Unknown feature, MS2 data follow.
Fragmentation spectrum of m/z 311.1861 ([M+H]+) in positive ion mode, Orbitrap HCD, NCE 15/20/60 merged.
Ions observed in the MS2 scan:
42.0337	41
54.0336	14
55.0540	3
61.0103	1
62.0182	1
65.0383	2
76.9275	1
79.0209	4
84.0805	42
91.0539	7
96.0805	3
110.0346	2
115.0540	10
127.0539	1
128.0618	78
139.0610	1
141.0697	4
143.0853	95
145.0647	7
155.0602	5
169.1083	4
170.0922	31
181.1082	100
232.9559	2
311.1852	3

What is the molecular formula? C18H22N4O
Write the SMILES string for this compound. Cc1c(C(=O)N2CC=C(c3ccccc3)CC2)nnn1C(C)C
